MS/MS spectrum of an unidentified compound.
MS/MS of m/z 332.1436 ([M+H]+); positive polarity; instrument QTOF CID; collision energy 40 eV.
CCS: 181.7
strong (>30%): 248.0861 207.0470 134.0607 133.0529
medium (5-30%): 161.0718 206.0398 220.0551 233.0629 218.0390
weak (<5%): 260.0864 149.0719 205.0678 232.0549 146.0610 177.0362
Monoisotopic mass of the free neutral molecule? 331.1354
Precursor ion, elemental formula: C17H22N3O2S+
Assigned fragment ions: 260.0864 C13H14N3OS+; 248.0861 C12H14N3OS+; 220.0551 C10H10N3OS+; 218.0390 C10H8N3OS+; 206.0398 C9H8N3OS+
Calculated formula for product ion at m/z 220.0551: C10H10N3OS+
Identify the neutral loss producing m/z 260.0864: C4H8O
Formula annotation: C17H21N3O2S
Degree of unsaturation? 9
List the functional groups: methoxy; thioether; benzene ring
Which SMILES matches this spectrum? C=CCn1c(SC2CCOCC2)nnc1-c1cccc(OC)c1
Q: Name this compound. 3-(3-methoxyphenyl)-5-(oxan-4-ylsulfanyl)-4-(prop-2-en-1-yl)-4H-1,2,4-triazole
